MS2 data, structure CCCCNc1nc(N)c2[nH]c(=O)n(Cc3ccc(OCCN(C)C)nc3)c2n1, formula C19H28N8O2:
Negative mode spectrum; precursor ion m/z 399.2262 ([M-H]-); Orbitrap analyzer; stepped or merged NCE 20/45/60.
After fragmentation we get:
High (over 30%): m/z 399.2250 [C19H27N8O2-]
Mid (5 to 30%): m/z 220.1071 [C9H12N6O-]	122.0231	221.1150 [C9H13N6O-]	270.0737 [C11H8N7O2-]	163.0370 [C5H3N6O-]	205.1201 [C9H13N6-]	342.1543 [C15H18N8O2-]
